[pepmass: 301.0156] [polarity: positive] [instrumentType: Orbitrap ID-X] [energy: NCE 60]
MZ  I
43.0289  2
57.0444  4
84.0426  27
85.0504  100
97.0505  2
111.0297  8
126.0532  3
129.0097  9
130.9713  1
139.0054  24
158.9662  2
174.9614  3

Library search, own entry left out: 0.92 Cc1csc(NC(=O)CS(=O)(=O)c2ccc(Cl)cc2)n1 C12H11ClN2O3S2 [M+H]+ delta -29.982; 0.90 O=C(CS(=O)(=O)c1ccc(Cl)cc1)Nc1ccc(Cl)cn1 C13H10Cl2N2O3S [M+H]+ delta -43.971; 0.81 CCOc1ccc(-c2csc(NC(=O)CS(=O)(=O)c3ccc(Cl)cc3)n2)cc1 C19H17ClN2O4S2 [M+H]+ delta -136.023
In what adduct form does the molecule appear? [M+H]+
Exact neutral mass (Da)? 300.0084
Formula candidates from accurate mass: C10H9ClN4O3S (-0.2 ppm), C10H15Cl2O4P (-0.6 ppm), C7H13Cl2F3N2OS (+1.8 ppm), C7H9F5O5S (-2.5 ppm); 36 CHNOPSFCl formulas within 5 ppm
What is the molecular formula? C10H9ClN4O3S
The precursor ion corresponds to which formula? C10H10ClN4O3S+
Sum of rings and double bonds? 8
Structure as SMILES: O=C(CS(=O)(=O)c1ccc(Cl)cc1)Nc1ncn[nH]1
